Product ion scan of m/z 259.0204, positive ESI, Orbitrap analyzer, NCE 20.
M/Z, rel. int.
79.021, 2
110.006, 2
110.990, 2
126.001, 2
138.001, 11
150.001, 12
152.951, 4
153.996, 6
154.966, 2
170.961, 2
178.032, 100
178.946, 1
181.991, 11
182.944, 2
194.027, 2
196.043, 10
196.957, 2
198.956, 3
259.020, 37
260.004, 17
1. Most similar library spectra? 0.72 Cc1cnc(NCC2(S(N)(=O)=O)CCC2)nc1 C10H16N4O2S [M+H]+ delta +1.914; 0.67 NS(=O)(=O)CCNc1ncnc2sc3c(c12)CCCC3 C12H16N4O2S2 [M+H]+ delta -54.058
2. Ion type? [M+H]+
3. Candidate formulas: C6H6ClF3N4O2 (-0.1 ppm), C9H10N2O3S2 (-0.6 ppm), C7H12FO5PS (+1.6 ppm), C9H7F5OS (-2.5 ppm); 20 CHNOPSFCl formulas within 5 ppm
4. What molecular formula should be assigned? C9H10N2O3S2
5. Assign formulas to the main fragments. 178.032 C9H8NOS+; 150.001 C7H4NOS+
6. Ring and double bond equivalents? 6
7. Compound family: Organoheterocyclic compounds / Benzothiazoles
8. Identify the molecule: ethoxzolamide
9. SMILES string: CCOc1ccc2nc(S(N)(=O)=O)sc2c1
